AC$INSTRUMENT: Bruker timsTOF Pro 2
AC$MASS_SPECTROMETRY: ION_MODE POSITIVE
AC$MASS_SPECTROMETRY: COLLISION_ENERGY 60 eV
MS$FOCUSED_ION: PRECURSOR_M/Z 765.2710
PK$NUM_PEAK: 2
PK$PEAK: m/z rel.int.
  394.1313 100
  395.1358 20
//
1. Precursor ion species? [2M+Na]+
2. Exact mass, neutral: 371.1416
3. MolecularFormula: C18H21N5O2S
4. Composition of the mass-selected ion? C36H42N10NaO4S2+
